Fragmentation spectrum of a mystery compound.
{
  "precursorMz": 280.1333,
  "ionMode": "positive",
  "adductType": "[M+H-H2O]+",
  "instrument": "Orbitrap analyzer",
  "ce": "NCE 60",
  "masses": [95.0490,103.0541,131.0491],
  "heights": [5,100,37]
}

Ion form [M+H-H2O]+; neutral M computed as 280.1333 + 17.0033 = 297.1366.
How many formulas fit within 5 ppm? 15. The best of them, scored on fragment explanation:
C18H19NO3 +0.3 ppm, 100%
C11H19N7OS -2.0 ppm, 70%
C13H20ClN5O +3.2 ppm, 96%
C15H20FNO4 -3.5 ppm, 100%
C12H20N5O2P +3.8 ppm, 100%
Candidate C18H19NO3 preferred (+0.3 ppm, RDBE 10); candidates such as C15H20FNO4 achieve the same coverage only with more heteroatom kinds.
Product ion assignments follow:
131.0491 C9H7O+, loss of C9H11NO
103.0541 C8H7+, loss of C10H11NO2
95.0490 C6H7O+, loss of C12H11NO
Substructure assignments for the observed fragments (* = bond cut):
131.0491 *C(=O)C=Cc1ccccc1
103.0541 *C=Cc1ccccc1
95.0490 *Oc1ccc(*)cc1
What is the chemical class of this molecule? Phenylpropanoids and polyketides > Cinnamic acids and derivatives > Cinnamic acid amides
Answer: (-)-aegeline; C18H19NO3; C(=CC(=O)NCC(O)c1ccc(OC)cc1)c1ccccc1
